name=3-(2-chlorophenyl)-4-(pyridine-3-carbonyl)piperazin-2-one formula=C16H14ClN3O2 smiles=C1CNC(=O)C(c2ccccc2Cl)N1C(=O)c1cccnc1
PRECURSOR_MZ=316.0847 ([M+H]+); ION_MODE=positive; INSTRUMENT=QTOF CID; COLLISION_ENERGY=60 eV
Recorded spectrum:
78.0336 (100, C5H4N+), 106.0289 (49, C6H4NO+), 80.0495 (12, C5H6N+), 125.0154 (10, C7H6Cl+), 108.0443 (9, C6H6NO+), 149.0718 (8, C8H9N2O+), 135.0559 (6, C7H7N2O+), 103.0544 (5), 107.0600 (3, C6H7N2+), 117.0451 (3, C7H5N2+), 77.0387 (2, C6H5+)
CCS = 170.6
